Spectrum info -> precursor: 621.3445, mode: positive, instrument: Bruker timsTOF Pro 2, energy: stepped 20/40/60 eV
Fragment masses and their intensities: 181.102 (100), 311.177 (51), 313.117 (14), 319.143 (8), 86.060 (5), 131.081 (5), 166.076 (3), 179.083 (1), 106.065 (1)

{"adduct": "[2M+H]+", "formula": "C19H22N2O2", "groups": "amide; secondary amine; benzene ring; morpholine", "smiles": "CC(NC(=O)C1COCCN1)c1ccc(-c2ccccc2)cc1"}
